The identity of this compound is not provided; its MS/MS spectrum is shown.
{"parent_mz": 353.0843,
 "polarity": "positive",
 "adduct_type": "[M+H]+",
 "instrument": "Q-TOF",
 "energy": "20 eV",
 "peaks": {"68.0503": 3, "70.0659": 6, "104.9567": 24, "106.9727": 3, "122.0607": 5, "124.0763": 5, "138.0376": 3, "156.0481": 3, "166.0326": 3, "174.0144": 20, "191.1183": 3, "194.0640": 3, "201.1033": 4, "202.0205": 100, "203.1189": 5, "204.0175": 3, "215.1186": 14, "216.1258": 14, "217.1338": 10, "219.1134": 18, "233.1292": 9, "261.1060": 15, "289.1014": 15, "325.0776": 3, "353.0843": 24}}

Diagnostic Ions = 70.0659 = pyrrolinium (proline/pyrrolidine immonium)
Formula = C15H17ClN4O2S
Rdbe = 9
Groups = amide; methoxy; tertiary amine; benzene ring; pyrrolidine; aryl chloride
Smiles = COc1ccc(NC(=O)C2CCCN2Cc2nnsc2Cl)cc1
Name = 1-[(5-chloro-1,2,3-thiadiazol-4-yl)methyl]-N-(4-methoxyphenyl)pyrrolidine-2-carboxamide
